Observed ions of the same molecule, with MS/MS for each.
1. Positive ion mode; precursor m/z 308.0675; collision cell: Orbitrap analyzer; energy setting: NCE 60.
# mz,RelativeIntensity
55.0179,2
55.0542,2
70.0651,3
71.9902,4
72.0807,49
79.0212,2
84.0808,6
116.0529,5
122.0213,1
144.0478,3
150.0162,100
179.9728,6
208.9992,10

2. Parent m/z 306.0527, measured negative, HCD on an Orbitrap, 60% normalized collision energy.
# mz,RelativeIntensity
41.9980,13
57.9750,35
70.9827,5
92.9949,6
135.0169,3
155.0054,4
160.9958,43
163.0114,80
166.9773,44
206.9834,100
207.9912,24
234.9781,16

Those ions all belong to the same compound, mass 307.0602 from 308.0675 as [M+H]+; 307.0600 from 306.0527 as [M-H]-.
Question: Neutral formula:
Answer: C11H12F3N3O2S
Question: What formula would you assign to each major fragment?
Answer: from the [M-H]- precursor, 57.9750 CNS-; 41.9980 CNO-
Question: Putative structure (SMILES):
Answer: [nH]1c(C(F)(F)F)cc(=O)nc1SCC(=O)N1CCCC1
